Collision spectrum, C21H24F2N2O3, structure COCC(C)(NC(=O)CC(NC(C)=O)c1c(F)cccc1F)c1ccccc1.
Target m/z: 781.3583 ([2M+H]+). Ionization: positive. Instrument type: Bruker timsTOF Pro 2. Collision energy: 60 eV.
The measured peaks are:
strong (>30%): 149.0959
medium (5-30%): 226.0664 117.0688 184.0555 107.0811 117.0734
Collision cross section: 266.3
